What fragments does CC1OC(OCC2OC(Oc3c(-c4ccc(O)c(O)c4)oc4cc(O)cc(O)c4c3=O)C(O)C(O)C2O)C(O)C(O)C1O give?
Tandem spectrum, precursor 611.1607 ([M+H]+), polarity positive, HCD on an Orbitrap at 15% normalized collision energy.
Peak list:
303.0501 : 100 = C15H11O7+
465.1029 : 11 = C21H21O12+
129.0544 : 5 = C6H9O3+
85.0281 : 4 = C4H5O2+
147.0651 : 3 = C6H11O4+
